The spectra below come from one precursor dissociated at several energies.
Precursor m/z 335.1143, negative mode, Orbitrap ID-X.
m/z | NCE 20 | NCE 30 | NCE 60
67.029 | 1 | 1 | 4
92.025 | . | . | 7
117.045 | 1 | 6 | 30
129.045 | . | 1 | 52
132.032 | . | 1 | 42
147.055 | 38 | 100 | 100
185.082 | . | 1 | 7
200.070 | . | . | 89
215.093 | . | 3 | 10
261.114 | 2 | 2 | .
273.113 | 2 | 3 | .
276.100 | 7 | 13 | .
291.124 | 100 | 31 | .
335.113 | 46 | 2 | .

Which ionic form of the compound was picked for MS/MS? [M-H]-
List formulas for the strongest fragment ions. 291.124 C17H15N4O-, 215.093 C11H11N4O-, 200.070 C10H8N4O-
What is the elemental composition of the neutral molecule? C18H16N4O3
Predicted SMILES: COc1ccc(Nc2nccc(Nc3cccc(C(=O)O)c3)n2)cc1
